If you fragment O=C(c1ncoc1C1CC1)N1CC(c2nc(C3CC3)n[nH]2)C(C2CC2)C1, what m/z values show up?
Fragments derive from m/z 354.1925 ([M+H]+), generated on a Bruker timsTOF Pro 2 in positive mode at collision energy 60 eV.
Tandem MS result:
strong (>30%): 80.0495 [C5H6N+] 108.0451 [C6H6NO+] 136.0397 [C7H6NO2+]
medium (5-30%): 78.0340 [C5H4N+] 81.0335 94.0290 [C5H4NO+] 110.0715 [C5H8N3+] 123.0793 [C8H11O+] 136.0879 [C7H10N3+] 148.0871 [C8H10N3+] 160.0875 [C9H10N3+] 174.1030 [C10H12N3+] 186.1026 [C11H12N3+] 190.1342 [C11H16N3+]
weak (<5%): 69.0333 188.1182 [C11H14N3+]
CCS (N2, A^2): 185.6
